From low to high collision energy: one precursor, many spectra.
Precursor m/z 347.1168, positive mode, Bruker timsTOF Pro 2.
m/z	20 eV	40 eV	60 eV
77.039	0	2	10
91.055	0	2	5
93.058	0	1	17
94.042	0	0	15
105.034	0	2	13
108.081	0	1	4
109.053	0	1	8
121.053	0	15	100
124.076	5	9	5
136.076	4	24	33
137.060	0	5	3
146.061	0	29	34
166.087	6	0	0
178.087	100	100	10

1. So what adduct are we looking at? [M+H]+
2. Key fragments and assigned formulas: 178.087 C10H12NO2+, 146.061 C9H8NO+, 136.076 C8H10NO+, 105.034 C7H5O+, 93.058 C6H7N+, 77.039 C6H5+
3. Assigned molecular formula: C18H19ClN2O3
4. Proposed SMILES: COc1ccc(CNC(=O)c2cccc(Cl)c2C)cc1NC(C)=O
